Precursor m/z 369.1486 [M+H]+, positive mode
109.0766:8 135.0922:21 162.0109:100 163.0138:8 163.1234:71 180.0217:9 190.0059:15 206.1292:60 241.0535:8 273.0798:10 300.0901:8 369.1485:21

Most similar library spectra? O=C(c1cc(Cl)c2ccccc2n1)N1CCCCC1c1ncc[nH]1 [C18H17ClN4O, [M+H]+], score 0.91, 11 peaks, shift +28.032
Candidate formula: C20H21ClN4O
What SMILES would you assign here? CCn1ccnc1C1CCCCN1C(=O)c1ccc2ccc(Cl)cc2n1
Best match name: 7-chloro-2-[2-(1-ethyl-1H-imidazol-2-yl)piperidine-1-carbonyl]quinoline
Instrument: Bruker timsTOF Pro 2
Energy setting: 40 eV
CCS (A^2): 188.8
